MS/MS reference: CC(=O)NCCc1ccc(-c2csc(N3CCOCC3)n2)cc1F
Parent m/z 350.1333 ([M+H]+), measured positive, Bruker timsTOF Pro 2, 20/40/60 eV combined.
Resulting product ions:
**large** 350.134 [C17H21FN3O2S+] 291.097 [C15H16FN2OS+]
**medium** 146.053 179.033 247.070 [C13H12FN2S+] 135.061 308.123 [C15H19FN3OS+] 278.088 [C14H15FN2OS+] 115.055
**small** 288.117 [C15H18N3OS+] 133.045 165.018 330.127 [C17H20N3O2S+] 176.053 234.062 [C12H11FN2S+] 293.094
